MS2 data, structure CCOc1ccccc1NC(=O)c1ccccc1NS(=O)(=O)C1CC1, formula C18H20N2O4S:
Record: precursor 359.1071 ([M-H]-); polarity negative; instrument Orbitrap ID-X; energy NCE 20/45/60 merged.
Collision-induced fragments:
high (> 30 %): 359.1053
mid (5–30 %): 92.0503,107.0374,108.0452,134.0245,194.0276,226.0744,329.0589
